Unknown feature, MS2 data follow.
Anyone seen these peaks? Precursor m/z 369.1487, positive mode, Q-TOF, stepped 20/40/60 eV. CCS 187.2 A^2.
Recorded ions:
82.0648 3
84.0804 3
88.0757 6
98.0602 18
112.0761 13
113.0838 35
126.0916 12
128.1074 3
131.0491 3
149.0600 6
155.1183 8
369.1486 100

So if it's [M+H]+, the molecule itself is 369.1487 - 1.0073 = 368.1414 Da.
95 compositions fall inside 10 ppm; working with C17H24N2O5S (+2.3 ppm; RDBE 7).
Fragment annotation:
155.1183 C8H15N2O+, loss of C9H10O4S
126.0916 C7H12NO+, loss of C10H13NO4S
113.0838 C6H11NO+, loss of C11H14NO4S
112.0761 C6H10NO+, loss of C11H15NO4S
98.0602 C5H8NO+, loss of C12H17NO4S
Here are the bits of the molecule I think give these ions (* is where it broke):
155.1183 *N1CCC2OCCN(C)C2C1
98.0602 *C1OCCN(C)C1*
Our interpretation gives 2,4-dimethyl-5-({4-methyl-octahydro-2H-pyrido[4,3-b][1,4]oxazin-6-yl}sulfonyl)benzoic acid (C17H24N2O5S): Cc1cc(C)c(S(=O)(=O)N2CCC3OCCN(C)C3C2)cc1C(=O)O
